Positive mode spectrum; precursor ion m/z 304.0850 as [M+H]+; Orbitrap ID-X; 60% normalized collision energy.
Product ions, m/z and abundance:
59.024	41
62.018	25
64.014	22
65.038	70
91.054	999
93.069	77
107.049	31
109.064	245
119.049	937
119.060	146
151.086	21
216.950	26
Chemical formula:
C15H14ClN3O2
Give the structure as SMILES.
Cc1ccccc1C(=O)NNC(=O)Nc1ccc(Cl)cc1
